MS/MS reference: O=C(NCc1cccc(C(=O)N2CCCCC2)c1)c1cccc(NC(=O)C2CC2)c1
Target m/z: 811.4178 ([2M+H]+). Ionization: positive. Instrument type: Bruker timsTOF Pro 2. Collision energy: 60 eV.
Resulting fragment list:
69.0333 (2) 235.0869 (3) 253.0977 (16) 321.1240 (26) 338.1868 (100) 388.2018 (4) 406.2121 (26)
Ion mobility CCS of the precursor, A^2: 277.3
